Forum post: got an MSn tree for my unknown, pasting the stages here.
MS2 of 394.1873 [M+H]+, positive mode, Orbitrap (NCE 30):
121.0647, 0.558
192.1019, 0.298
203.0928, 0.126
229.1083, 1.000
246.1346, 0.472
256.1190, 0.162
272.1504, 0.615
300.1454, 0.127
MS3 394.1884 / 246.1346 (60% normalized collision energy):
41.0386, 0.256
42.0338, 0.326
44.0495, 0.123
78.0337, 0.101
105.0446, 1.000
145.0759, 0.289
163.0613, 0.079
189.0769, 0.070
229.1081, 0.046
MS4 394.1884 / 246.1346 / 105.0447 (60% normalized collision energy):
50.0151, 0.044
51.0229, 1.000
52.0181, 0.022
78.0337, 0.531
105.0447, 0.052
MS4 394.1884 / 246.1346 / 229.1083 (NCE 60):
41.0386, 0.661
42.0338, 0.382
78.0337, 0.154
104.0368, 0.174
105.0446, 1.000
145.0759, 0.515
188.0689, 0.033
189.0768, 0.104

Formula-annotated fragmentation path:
C21H24N5O3+, minus C9H8O2 gives C12H16N5O+, minus H3N gives C12H13N4O+
MolecularFormula: C21H23N5O3. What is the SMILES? CC(Oc1ccccc1)C(=O)NCCn1nc(-c2cccnc2)n(C2CC2)c1=O.
